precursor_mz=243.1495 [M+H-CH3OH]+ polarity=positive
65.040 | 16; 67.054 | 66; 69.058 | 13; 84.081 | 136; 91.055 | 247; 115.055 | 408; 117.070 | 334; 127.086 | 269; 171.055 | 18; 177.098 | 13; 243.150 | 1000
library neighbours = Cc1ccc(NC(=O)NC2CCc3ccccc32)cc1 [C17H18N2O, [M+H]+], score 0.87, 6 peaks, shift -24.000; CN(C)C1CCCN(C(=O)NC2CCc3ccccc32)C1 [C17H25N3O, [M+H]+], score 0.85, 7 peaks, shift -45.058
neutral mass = 274.1681
formula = C16H22N2O2
fragments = 127.086 C6H11N2O+; 117.070 C9H9+; 115.055 C9H7+; 91.055 C7H7+; 84.081 C5H10N+; 67.054 C5H7+
diagnostic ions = 91.055 = benzyl/tropylium
smiles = c1ccc2c(c1)CC(NC(=O)NC(COC)C1CC1)C2
name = 3-(1-cyclopropyl-2-methoxyethyl)-1-(2,3-dihydro-1H-inden-2-yl)urea
instrument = Bruker timsTOF Pro 2
collision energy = 20/40/60 eV combined
ccs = 152.5
